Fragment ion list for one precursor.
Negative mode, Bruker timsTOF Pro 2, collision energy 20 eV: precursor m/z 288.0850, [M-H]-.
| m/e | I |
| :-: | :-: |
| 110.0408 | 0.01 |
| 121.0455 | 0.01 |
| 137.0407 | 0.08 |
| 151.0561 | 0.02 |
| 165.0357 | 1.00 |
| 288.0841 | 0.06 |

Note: [M-H]- assumed; M = 288.0850 + 1.0073 = 289.0923 Da.
Taking C16H13F2NO2 from the 38 candidates at 10 ppm (+2.9 ppm error, RDBE 10).
Identify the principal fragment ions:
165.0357 C9H6FO2-, loss of C7H6FN
137.0407 C8H6FO-, loss of C8H6FNO
Matched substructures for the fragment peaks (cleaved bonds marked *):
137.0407 *COc1ccc(F)cc1C*
Structure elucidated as c1(F)cccc(NC(=O)C2COc3ccc(F)cc3C2)c1; its formula is C16H13F2NO2.
